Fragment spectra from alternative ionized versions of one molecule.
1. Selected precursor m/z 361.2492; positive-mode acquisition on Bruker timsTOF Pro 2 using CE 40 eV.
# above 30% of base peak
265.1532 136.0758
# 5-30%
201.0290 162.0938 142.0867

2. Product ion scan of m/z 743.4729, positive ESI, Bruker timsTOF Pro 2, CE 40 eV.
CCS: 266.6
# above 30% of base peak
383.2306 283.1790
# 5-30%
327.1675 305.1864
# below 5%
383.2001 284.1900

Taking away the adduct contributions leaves 360.2419 from 361.2492 as [M+H]+; 360.2418 from 743.4729 as [2M+Na]+.
FORMULA	C21H32N2O3
FRAGMENTS	from the [M+H]+ precursor, 142.0867 C7H12NO2+, 136.0758 C8H10NO+
SMILES	Cc1cccc(CC(=O)N2CC(C)C(C)(CNC(=O)OC(C)(C)C)C2)c1
